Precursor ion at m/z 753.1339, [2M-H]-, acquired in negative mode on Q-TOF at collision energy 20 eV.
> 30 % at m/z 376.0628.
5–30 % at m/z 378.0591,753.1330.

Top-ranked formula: C15H20ClNO6S.
